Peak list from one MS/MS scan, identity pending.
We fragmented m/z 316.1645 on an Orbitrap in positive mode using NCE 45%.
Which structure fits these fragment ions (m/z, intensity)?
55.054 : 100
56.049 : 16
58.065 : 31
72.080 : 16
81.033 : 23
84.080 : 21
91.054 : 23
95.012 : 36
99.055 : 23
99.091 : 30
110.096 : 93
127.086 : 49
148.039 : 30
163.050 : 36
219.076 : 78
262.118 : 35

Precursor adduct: [M+H]+. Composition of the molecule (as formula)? C17H21N3O3. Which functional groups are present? methoxy, urea, benzene ring, pyridine. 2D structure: CCOc1ncccc1CNC(=O)NCc1cccc(OC)c1. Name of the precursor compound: 3-[(2-ETHOXYPYRIDIN-3-YL)METHYL]-1-[(3-METHOXYPHENYL)METHYL]UREA.
